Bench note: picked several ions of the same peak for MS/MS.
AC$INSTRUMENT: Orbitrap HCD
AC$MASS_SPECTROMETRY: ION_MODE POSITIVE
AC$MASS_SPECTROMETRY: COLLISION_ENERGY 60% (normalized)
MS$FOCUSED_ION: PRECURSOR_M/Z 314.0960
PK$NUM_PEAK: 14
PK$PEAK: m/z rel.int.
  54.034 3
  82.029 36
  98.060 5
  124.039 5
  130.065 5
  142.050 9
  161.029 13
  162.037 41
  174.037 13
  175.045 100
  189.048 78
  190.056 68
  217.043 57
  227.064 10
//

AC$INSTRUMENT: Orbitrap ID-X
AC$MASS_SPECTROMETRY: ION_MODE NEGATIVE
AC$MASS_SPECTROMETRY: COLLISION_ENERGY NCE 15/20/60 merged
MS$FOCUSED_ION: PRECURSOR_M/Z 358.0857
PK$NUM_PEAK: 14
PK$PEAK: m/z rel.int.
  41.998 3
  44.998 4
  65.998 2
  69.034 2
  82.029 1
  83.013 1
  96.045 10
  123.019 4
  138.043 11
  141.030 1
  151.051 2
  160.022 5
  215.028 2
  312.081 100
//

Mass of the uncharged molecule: 313.0887 from 314.0960 as [M+H]+; 313.0875 from 358.0857 as [M+HCOO]-.
Formula	C16H15N3O2S
Fragments	from the [M+H]+ precursor, 217.043 C11H9N2OS+; 190.056 C10H10N2S+; 189.048 C10H9N2S+; 175.045 C10H9NS+; 162.037 C9H8NS+
Smiles	Cc1noc(C)c1C(=O)NCc1ccnc(-c2cccs2)c1
